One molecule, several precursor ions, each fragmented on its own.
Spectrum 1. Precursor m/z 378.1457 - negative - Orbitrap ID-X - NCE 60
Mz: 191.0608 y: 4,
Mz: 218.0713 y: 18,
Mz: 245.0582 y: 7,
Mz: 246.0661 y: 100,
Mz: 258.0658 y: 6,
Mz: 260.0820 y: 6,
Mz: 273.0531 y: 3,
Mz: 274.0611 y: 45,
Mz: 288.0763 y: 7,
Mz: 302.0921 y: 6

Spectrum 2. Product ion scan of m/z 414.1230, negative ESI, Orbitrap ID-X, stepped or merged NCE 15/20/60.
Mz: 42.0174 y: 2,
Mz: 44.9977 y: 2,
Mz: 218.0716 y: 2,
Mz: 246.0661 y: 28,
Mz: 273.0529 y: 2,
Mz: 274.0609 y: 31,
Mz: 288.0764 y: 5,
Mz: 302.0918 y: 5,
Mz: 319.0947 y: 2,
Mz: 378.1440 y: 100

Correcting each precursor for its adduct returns 379.1530 from 378.1457 as [M-H]-, 379.1536 from 414.1230 as [M+Cl]-.
formula	C21H21N3O4
fragments	from the [M-H]- precursor, 302.0921 C18H12N3O2-, 274.0611 C16H8N3O2-, 260.0820 C16H10N3O-, 246.0661 C15H8N3O-
smiles	C#Cc1cccc(Nc2ncnc3cc(OCCOC)c(OCCO)cc23)c1
